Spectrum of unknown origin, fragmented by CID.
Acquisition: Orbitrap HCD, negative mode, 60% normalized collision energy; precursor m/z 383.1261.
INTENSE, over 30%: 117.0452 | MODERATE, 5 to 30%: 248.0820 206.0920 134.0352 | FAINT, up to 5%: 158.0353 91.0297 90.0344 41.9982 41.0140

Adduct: [M-H]-
Formula: C21H16N6O2
Smiles: c12ccccn1c(=O)n(Cc1cccc(NC(=O)c3ccc4cncn4c3)c1)n2
